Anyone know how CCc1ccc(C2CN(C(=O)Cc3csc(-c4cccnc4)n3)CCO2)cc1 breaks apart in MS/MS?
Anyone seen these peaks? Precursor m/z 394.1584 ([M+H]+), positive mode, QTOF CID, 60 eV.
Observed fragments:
70.996:20 91.055:10 105.045:52 105.071:11 117.070:14 118.066:6 119.081:22 128.063:6 129.070:11 130.067:29 131.071:30 132.082:36 144.082:12 145.090:12 147.105:27 160.113:10 175.033:100 176.041:51 192.139:9 203.029:49
